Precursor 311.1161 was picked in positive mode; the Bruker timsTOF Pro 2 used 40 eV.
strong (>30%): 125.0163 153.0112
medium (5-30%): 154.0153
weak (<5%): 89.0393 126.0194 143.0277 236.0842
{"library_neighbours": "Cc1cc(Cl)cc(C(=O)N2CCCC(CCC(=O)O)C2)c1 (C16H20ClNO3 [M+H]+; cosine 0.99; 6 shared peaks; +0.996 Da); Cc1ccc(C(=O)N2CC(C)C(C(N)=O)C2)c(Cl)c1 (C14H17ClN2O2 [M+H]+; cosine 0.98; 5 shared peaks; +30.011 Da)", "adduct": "[M+H]+", "formula": "C15H19ClN2O3", "fragments": "153.0112 C8H6ClO+; 125.0163 C7H6Cl+", "smiles": "Cc1cc(C(=O)N2CCC(C)(NCC(=O)O)C2)ccc1Cl"}
